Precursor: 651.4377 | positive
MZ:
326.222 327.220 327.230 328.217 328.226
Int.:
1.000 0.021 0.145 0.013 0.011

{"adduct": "[2M+H]+", "neutral_mass": "325.2154", "formula": "C20H27N3O", "instrument": "Bruker timsTOF Pro 2", "collision_energy": "40 eV"}
